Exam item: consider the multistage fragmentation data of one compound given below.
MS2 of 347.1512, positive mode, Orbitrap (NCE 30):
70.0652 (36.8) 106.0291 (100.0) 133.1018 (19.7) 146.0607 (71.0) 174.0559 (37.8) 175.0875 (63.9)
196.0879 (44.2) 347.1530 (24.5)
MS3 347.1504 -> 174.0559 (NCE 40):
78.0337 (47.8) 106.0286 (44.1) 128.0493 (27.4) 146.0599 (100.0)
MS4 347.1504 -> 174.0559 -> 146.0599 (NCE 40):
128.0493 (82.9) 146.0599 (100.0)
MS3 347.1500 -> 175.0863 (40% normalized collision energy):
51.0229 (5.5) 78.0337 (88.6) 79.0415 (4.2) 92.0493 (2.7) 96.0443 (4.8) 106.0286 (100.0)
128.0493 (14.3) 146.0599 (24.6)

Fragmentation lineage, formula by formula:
C20H19N4O2+ -(C10H8N2O)-> C10H11N2O+
Precursor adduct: [M+H]+. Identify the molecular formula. C20H18N4O2. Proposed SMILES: c1cc2ccccc2nc1C(=O)NC1CCN(C(=O)c2ccncc2)C1.
